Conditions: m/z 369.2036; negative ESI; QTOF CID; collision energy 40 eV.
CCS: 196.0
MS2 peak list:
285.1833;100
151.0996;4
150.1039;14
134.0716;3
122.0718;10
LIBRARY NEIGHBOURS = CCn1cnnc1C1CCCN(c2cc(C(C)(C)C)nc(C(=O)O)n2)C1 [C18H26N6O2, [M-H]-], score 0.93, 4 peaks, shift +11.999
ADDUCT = [M-H]-
CANDIDATE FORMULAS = C19H26N6O2 (-2.3 ppm), C21H35ClOS (+3.1 ppm), C16H35FN2O2S2 (-4.1 ppm), C17H31N4O3P (-6.8 ppm), C16H29F3N2O4 (+7.9 ppm); 51 CHNOPSFCl formulas within 10 ppm
FORMULA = C19H26N6O2
RDBE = 10
SMILES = CC(C)(C)c1cc(N2CCC(c3nncn3C3CC3)CC2)nc(C(=O)O)n1
